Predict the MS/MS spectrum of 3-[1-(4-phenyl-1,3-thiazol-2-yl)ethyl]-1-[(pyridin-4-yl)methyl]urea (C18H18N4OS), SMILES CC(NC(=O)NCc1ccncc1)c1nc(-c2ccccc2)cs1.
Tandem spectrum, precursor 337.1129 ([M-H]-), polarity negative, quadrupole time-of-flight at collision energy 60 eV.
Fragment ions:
Mass,I(rel) (%),Ion
133.012,100,
160.023,34,C9H6NS-
78.035,7,C5H4N-
158.008,3,C9H4NS-
